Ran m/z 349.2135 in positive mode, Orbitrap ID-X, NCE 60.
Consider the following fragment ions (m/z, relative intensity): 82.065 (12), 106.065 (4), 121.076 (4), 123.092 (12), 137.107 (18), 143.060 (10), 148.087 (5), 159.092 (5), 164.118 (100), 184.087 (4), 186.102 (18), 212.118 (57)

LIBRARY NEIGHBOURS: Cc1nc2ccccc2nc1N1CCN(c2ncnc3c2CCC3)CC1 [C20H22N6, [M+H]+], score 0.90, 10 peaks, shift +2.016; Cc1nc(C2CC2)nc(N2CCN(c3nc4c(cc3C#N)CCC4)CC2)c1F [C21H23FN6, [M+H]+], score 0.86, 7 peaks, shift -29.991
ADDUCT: [M+H]+
FORMULA: C20H24N6
FRAGMENTS: 212.118 C13H14N3+, 186.102 C11H12N3+, 164.118 C9H14N3+, 159.092 C10H11N2+, 148.087 C8H10N3+, 143.060 C9H7N2+, 123.092 C7H11N2+, 121.076 C7H9N2+
SMILES: c1ccc2nc(N3CCN(c4nc(C)nc(C)c4C)CC3)c(C)nc2c1
